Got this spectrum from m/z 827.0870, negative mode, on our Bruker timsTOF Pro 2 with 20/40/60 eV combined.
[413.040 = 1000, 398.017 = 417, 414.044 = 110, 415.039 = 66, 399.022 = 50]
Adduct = [2M-H]-
Formula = C17H19ClN2O4S2
